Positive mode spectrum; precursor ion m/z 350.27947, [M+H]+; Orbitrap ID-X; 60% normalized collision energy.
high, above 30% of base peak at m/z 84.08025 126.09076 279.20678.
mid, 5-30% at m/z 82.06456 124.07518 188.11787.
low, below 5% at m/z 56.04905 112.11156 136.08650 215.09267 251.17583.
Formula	C20H35N3O2
Name	2-(1-ACETYLPIPERIDIN-4-YL)-1-{2-[2-(PYRROLIDIN-1-YL)ETHYL]PIPERIDIN-1-YL}ETHAN-1-ONE
Smiles	CC(=O)N1CCC(CC(=O)N2CCCCC2CCN2CCCC2)CC1
